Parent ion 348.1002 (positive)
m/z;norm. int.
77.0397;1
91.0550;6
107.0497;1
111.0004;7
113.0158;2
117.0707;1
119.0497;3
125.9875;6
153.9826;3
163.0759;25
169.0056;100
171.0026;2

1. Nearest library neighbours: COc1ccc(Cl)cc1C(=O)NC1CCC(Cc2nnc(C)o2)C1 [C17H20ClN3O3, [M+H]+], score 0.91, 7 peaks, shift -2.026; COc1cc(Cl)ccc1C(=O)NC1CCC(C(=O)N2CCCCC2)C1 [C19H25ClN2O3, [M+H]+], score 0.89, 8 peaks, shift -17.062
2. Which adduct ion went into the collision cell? [M+H]+
3. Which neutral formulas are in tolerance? C18H18ClNO4 (+1.4 ppm), C16H14FN3O5 (+3.4 ppm), C10H15FN7O4P (+6.4 ppm), C16H17ClF3NO2 (+8.4 ppm); 85 CHNOPSFCl formulas within 10 ppm
4. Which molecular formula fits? C18H18ClNO4
5. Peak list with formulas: 169.0056 C8H6ClO2+; 163.0759 C10H11O2+; 153.9826 C7H3ClO2+; 125.9875 C6H3ClO+; 111.0004 C6H4Cl+; 91.0550 C7H7+
6. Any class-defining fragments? 91.0550 = benzyl/tropylium
7. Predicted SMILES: COc1ccc(Cl)cc1C(=O)NCCc1ccc2c(c1)OCCO2
8. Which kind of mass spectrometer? Bruker timsTOF Pro 2
9. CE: 40 eV
10. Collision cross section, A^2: 176.0
